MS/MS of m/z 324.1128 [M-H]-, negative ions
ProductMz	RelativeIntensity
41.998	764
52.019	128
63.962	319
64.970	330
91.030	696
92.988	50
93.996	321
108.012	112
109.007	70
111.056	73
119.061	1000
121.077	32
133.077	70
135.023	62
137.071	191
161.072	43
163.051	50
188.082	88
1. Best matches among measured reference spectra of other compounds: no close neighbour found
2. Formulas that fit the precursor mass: C12H21ClFN3O4 (-1.2 ppm), C8H19F4N5O2S (+1.6 ppm), C13H19N5O3S (-2.4 ppm); 20 CHNOPSFCl formulas within 5 ppm
3. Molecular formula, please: C13H19N5O3S
4. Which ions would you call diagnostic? 41.998 = cyanate
5. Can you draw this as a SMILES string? C1CN(S(=O)(=O)NC)CCN1C(=O)c1ccnc(C2CC2)n1
6. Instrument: Orbitrap ID-X
7. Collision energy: NCE 60
